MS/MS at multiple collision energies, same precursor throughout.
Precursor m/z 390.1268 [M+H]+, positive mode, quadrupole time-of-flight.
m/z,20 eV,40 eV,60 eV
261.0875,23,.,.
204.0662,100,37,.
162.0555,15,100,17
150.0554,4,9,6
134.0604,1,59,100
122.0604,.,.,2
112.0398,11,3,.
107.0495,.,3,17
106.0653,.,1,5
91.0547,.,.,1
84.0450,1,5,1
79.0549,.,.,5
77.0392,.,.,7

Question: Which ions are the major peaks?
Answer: 261.0875 C13H13N2O4+; 162.0555 C9H8NO2+; 134.0604 C8H8NO+; 112.0398 C5H6NO2+; 107.0495 C7H7O+
Question: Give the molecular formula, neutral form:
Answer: C19H17F2N3O4
Question: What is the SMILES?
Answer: O=C(CCN1C(=O)COc2ccccc21)NCC(=O)Nc1ccc(F)c(F)c1
Question: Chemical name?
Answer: N-{[(3,4-difluorophenyl)carbamoyl]methyl}-3-(3-oxo-3,4-dihydro-2H-1,4-benzoxazin-4-yl)propanamide
